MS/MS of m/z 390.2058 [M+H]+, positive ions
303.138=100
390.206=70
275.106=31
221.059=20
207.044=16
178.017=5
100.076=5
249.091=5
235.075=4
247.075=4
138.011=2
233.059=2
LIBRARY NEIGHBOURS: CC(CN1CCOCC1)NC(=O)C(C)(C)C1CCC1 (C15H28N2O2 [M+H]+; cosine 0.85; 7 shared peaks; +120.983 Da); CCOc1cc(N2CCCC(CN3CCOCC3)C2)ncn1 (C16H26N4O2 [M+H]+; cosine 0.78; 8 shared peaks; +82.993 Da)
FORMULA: C20H28ClN5O
PRECURSOR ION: C20H29ClN5O+
FRAGMENTS: 303.138 C16H20ClN4+; 275.106 C14H16ClN4+; 249.091 C12H14ClN4+; 235.075 C11H12ClN4+; 221.059 C10H10ClN4+; 207.044 C9H8ClN4+; 178.017 C8H5ClN3+; 100.076 C5H10NO+
GROUPS: tertiary amine, benzene ring, piperidine, morpholine, aryl chloride
SMILES: CCn1c(-c2ccccc2Cl)nnc1N1CCCC(CN2CCOCC2)C1
INSTRUMENT: Bruker timsTOF Pro 2
COLLISION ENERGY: stepped 20/40/60 eV
CCS: 191.4
